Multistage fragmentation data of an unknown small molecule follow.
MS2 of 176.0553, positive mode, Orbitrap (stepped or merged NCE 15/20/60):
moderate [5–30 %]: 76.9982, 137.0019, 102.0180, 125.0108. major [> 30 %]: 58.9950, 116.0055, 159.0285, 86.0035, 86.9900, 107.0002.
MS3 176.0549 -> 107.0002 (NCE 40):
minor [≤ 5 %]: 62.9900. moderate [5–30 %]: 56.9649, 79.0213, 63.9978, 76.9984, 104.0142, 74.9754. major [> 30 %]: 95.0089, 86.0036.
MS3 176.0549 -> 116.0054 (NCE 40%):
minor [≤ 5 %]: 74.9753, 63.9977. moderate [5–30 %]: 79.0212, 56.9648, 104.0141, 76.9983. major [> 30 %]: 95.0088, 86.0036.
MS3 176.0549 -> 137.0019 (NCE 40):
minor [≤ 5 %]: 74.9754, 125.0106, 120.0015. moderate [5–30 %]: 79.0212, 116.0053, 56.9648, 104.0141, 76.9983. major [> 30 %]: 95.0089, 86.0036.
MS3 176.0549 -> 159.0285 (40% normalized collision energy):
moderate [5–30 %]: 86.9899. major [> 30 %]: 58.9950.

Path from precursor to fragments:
C5H11BNO3S+ -(H3N)-> C5H8BO3S+
1. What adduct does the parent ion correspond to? [M+H-H2O]+
2. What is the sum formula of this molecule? C5H12BNO4S
3. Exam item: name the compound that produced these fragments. S-(2-boronoethyl)-L-cysteine
4. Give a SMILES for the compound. C(CB(O)O)SCC(N)C(=O)O
